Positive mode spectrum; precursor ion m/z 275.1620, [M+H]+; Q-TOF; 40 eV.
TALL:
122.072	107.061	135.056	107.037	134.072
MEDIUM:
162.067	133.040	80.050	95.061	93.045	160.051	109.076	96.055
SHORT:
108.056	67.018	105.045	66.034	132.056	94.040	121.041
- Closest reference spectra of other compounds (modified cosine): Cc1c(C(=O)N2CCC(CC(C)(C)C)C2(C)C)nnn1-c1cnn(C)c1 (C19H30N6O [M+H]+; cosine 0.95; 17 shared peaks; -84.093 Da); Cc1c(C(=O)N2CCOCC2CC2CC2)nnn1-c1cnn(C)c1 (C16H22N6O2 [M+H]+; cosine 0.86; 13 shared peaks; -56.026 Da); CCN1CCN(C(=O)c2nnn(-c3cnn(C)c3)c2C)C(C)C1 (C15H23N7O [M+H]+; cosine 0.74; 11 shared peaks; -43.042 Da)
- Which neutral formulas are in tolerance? C13H18N6O (+1.9 ppm), C13H26N2S2 (+3.6 ppm), C8H18F4N6 (+6.6 ppm), C15H24F2S (-7.1 ppm), C17H22O3 (-7.9 ppm); 14 CHNOPSFCl formulas within 10 ppm
- State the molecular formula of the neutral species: C13H18N6O
- Report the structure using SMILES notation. Cc1c(C(=O)NC2CC2(C)C)nnn1-c1cnn(C)c1
